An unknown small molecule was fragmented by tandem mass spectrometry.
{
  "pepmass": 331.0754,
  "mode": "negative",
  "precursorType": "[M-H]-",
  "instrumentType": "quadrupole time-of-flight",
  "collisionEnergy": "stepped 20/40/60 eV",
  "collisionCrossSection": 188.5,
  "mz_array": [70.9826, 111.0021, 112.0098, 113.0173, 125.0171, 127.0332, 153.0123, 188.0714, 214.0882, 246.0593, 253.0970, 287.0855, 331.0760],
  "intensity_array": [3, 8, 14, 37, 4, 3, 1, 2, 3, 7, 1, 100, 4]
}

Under [M-H]-, neutral M equals 331.0754 + 1.0073 = 332.0827 Da.
Filtering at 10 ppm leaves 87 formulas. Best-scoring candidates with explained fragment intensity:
C16H16N2O4S -1.2 ppm, 100%
C11H17ClN6O2S +1.4 ppm, 100%
C9H16N8O2S2 -3.3 ppm, 100%
Explained-intensity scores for C16H16N2O4S and C9H16N8O2S2 are indistinguishable; the molecular formula is C16H16N2O4S (-1.2 ppm, RDBE 10).
Fragment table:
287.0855 C15H15N2O2S-, loss of carbon dioxide (CO2)
125.0171 C5H5N2S-, loss of C11H10O4
113.0173 C4H5N2S-, loss of C12H10O4
112.0098 C4H4N2S-, loss of C12H11O4
111.0021 C4H3N2S-, loss of C12H12O4
Interpreted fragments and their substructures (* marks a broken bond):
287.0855 *c1csc(CNC(=O)C2CC2c2ccccc2OC)n1
113.0173 *NCc1nc(*)cs1
112.0098 *NCc1nc(*)cs1
111.0021 *NCc1nc(*)cs1
This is 2-({[2-(2-methoxyphenyl)cyclopropyl]formamido}methyl)-1,3-thiazole-4-carboxylic acid (C16H16N2O4S): COc1ccccc1C1CC1C(=O)NCc1nc(C(=O)O)cs1
Stereochemistry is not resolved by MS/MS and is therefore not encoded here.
